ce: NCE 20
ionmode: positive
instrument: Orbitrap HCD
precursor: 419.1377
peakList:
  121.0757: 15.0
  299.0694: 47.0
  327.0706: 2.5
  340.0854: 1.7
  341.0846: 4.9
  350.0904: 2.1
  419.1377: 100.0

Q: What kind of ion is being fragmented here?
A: [M+H]+
Q: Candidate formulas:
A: C22H19ClN6O (-1.1 ppm), C15H18F4N8S (-1.7 ppm), C9H23ClF4N8O2S (+3.6 ppm), C15H15F5N8O (+3.6 ppm); 102 CHNOPSFCl formulas within 5 ppm
Q: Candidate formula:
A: C22H19ClN6O
Q: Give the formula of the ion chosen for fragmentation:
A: C22H20ClN6O+
Q: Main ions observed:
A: 299.0694 C15H12ClN4O+; 121.0757 C7H9N2+
Q: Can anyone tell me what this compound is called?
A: 1-{3-[5-(4-CHLOROPHENYL)-1,3,4-OXADIAZOL-2-YL]PYRIDIN-2-YL}-4-(PYRIDIN-2-YL)PIPERAZINE
Q: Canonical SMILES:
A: Clc1ccc(-c2nnc(-c3cccnc3N3CCN(c4ccccn4)CC3)o2)cc1
